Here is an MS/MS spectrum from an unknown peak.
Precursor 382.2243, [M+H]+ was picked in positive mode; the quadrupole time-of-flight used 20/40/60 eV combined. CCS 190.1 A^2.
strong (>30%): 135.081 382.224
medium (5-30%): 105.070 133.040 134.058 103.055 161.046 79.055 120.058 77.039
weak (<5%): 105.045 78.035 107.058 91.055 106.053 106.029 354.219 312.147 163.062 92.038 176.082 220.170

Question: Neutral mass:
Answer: 381.2165
Question: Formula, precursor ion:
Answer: C21H28N5O2+
Question: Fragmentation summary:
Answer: 161.046 C7H5N4O+; 135.081 C9H11O+; 105.070 C8H9+; 103.055 C8H7+; 79.055 C6H7+
Question: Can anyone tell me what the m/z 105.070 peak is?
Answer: C8H9+
Question: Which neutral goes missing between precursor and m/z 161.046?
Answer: C14H23NO
Question: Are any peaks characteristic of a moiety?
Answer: 91.055 = benzyl/tropylium; 77.039 = phenyl
Question: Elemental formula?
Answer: C21H27N5O2
Question: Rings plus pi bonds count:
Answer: 11
Question: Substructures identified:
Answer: amide; methoxy; benzene ring; pyridine
Question: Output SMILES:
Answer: Cn1nnc2cc(C(=O)N(CCc3ccc(OC)cc3)CC(C)(C)C)cnc21
